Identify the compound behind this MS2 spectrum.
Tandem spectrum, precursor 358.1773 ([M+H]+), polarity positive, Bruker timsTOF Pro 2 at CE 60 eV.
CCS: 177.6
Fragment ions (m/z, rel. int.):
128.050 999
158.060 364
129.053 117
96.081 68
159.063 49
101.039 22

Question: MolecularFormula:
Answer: C19H23N3O4
Question: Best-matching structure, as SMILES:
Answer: O=C(Cn1ccc2ccccc2c1=O)N1CCCC(O)(CC(=O)NC)C1
Question: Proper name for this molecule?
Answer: 2-{3-hydroxy-1-[2-(1-oxo-1,2-dihydroisoquinolin-2-yl)acetyl]piperidin-3-yl}-N-methylacetamide
